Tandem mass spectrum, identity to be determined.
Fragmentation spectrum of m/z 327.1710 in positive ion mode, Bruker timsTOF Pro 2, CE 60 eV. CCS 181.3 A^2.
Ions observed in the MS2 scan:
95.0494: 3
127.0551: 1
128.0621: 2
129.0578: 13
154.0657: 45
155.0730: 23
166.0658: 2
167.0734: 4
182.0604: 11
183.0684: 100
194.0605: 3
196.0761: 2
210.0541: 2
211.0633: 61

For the [M+H]+ case the neutral comes to 327.1710 - 1.0073 = 326.1637 Da.
39 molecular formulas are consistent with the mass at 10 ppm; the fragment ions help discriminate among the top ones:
C19H22N2O3 +2.1 ppm, 99%
C14H23ClN6O +4.7 ppm, 66%
C13H23N6O2P +5.3 ppm, 77%
C12H19FN8O2 +6.8 ppm, 78%
Going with C19H22N2O3 here - most fragments fit it, +2.1 ppm off, RDBE 10.
Consistent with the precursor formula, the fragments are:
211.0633 C13H9NO2+, loss of C6H14NO
183.0684 C12H9NO+, loss of C7H14NO2
155.0730 C11H9N+, loss of C8H14NO3
154.0657 C11H8N+, loss of C8H15NO3
129.0578 C9H7N+, loss of C10H16NO3
Q: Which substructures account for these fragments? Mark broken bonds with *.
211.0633 *Oc1ccccc1Nc1ccccc1C(*)=O
183.0684 *Oc1ccccc1Nc1ccccc1*
Taken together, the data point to N-[3-(hydroxymethyl)cyclobutyl]-2-[(2-methoxyphenyl)amino]benzamide (C19H22N2O3; COc1ccccc1Nc1ccccc1C(=O)NC1CC(CO)C1).
